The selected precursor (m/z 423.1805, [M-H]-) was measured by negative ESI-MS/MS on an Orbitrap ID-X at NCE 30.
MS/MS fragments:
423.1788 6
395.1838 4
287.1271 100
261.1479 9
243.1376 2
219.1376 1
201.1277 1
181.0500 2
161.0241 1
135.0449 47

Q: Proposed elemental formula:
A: C25H28O6
Q: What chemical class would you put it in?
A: Flavans
Q: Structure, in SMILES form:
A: CC(C)=CCCC(C)=CCc1c(O)cc2c(c1O)C(=O)CC(c1ccc(O)c(O)c1)O2
Q: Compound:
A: Nymphaeol a
